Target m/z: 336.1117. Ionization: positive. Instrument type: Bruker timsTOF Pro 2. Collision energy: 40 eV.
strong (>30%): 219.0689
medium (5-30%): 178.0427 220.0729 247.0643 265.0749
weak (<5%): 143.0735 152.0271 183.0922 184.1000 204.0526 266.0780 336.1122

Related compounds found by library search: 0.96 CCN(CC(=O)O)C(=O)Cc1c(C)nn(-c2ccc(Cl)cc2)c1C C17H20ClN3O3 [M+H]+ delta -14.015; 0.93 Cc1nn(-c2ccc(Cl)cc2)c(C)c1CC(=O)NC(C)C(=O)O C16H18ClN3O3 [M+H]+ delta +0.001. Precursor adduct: [M+H]+. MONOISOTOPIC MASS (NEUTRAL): 335.1037. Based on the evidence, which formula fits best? C16H18ClN3O3. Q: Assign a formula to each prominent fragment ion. 247.0643 C13H12ClN2O+, 219.0689 C12H12ClN2+. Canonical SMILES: Cc1nn(-c2ccc(Cl)cc2)c(C)c1CC(=O)N(C)CC(=O)O.
